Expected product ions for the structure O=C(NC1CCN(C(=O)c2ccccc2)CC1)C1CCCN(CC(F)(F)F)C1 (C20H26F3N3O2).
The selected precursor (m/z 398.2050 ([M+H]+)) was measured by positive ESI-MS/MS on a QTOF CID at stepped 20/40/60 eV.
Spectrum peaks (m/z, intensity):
{77.0393, 0.215}; {105.0340, 0.690}; {110.0217, 0.041}; {138.0529, 0.070}; {166.0841, 0.449}; {188.1073, 0.141}; {205.1340, 0.118}; {398.2063, 1.000}
Collision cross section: 192.9
